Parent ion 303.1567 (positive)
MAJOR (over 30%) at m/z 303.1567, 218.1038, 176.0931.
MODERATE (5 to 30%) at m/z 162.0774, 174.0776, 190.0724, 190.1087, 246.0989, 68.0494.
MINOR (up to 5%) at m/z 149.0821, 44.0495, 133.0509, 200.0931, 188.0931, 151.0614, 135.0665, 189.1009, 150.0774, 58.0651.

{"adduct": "[M+H]+", "formula": "C14H18N6O2", "rdbe": "9", "groups": "amide, morpholine, pyrazole, pyrimidine", "name": "N-cyclopropyl-4-{1-methyl-1H-pyrazolo[3,4-d]pyrimidin-4-yl}morpholine-2-carboxamide", "smiles": "Cn1ncc2c(N3CCOC(C(=O)NC4CC4)C3)ncnc21", "instrument": "Orbitrap ID-X", "collision_energy": "merged NCE 20/45/60"}
